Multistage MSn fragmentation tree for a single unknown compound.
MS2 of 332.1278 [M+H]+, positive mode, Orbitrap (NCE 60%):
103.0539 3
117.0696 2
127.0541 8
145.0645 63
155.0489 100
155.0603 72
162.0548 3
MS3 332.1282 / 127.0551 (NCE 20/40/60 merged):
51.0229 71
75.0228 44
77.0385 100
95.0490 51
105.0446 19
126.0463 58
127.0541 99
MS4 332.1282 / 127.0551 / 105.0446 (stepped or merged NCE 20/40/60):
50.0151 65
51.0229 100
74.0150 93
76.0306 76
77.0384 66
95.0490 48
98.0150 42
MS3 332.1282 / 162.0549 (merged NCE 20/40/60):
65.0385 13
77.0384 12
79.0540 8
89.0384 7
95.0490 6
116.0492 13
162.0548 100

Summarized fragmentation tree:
C21H18NO3+, minus C11H11NO3 gives C10H7+
C21H18NO3+, minus C12H10O gives C9H8NO2+
Formula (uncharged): C21H17NO3
Structure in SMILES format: O=C1N(C)c2ccccc2C1(O)CC(=O)c1cccc2ccccc12
